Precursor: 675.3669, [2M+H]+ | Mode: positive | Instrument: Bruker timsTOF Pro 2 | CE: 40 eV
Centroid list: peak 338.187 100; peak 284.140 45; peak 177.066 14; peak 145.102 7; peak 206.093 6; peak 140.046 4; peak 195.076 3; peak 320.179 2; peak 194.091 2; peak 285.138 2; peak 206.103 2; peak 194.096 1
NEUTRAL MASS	337.1790
FORMULA	C20H23N3O2
SMILES	n1cc(C(=O)N2CCCC2Cc2ccccc2)ncc1OCC1CC1
